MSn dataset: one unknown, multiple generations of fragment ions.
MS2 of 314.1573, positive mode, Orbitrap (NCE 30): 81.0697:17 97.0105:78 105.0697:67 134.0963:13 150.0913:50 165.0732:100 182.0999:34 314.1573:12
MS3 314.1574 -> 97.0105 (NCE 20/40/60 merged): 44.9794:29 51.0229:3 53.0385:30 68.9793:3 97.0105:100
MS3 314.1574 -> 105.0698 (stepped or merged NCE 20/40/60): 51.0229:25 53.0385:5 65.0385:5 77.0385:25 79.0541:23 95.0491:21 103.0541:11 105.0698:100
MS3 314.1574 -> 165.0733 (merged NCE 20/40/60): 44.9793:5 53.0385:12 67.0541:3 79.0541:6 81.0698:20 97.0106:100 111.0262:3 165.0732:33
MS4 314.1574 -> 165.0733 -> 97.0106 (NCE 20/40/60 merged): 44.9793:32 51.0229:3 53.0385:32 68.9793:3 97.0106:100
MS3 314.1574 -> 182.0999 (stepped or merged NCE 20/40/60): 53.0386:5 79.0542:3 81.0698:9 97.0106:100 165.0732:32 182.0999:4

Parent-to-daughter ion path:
C19H24NOS+ -(C14H19NO)-> C5H5S+
C19H24NOS+ -(C11H15NOS)-> C8H9+
C19H24NOS+ -(C9H11NO)-> C10H13S+ -(C5H8)-> C5H5S+
C19H24NOS+ -(C9H8O)-> C10H16NS+
{"adduct": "[M+H]+", "formula": "C19H23NOS", "smiles": "Cc1cccc(CC(=O)NCC2(c3ccsc3)CCCC2)c1"}
